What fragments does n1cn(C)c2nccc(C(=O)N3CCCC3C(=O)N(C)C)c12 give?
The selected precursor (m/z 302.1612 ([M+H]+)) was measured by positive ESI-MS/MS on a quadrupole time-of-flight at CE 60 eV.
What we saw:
160.051:13[C8H6N3O+] 150.067:3 132.056:100[C7H6N3+] 105.045:9[C6H5N2+] 91.029:7 78.035:3[C5H4N+]
